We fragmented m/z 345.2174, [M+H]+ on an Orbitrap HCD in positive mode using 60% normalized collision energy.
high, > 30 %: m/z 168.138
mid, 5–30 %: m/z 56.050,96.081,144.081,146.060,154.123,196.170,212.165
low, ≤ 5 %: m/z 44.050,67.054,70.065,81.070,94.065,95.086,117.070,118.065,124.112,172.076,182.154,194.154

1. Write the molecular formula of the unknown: C20H28N2O3
2. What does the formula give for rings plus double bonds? 8
3. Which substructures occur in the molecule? alcohol; tertiary amine; benzene ring; indole; piperidine
4. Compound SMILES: OC(COc1ccc2cc[nH]c2c1)CN1CCC2(CCOCC2)CC1
